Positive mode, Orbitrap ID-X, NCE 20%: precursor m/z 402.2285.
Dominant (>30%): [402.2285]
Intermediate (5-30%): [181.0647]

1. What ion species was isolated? [M+H]+
2. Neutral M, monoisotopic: 401.2216
3. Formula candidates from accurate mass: C16H28F5N5O (-0.4 ppm), C16H37ClN3O4P (+0.5 ppm), C24H27N5O (-0.8 ppm), C23H31NO5 (+2.5 ppm); 28 CHNOPSFCl formulas within 5 ppm
4. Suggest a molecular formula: C24H27N5O
5. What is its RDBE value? 14
6. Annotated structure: CCNc1cc(C)nc(N2CCN(C(=O)c3ccc(-c4ccccc4)cc3)CC2)n1
